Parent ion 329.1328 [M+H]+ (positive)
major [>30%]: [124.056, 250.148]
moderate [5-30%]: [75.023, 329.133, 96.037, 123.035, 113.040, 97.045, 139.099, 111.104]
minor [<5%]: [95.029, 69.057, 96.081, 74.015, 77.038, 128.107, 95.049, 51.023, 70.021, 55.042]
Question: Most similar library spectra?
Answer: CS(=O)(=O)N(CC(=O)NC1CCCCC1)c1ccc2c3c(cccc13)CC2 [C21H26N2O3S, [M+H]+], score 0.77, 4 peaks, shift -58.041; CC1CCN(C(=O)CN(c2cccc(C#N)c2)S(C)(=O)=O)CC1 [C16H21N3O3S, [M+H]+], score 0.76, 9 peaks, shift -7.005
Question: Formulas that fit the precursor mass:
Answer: C12H26Cl2N4S (0.0 ppm), C15H21FN2O3S (-0.5 ppm), C23H17FO (-2.5 ppm), C15H19ClF2N4 (-3.4 ppm); 31 CHNOPSFCl formulas within 5 ppm
Question: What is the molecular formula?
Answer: C15H21FN2O3S
Question: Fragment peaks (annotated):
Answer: 250.148 C14H19FN2O+; 124.056 C7H7FN+; 75.023 C6H3+
Question: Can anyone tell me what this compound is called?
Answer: N-(3-fluorophenyl)-N-[2-(4-methylpiperidin-1-yl)-2-oxoethyl]methanesulfonamide
Question: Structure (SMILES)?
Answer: CC1CCN(C(=O)CN(c2cccc(F)c2)S(C)(=O)=O)CC1
Question: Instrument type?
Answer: Orbitrap ID-X, MSn scans merged into one pseudo-MS2
Question: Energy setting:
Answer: stepped or merged NCE 20/30/40/60
